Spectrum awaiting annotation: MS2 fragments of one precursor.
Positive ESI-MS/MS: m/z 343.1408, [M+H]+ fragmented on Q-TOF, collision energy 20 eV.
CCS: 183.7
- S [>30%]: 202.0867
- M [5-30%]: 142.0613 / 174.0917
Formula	C17H18N4O4
Groups	carboxylic acid, amide, lactam, benzene ring, pyrazole
Smiles	O=C(O)Cn1ccc(NC(=O)CCC2Cc3ccccc3NC2=O)n1
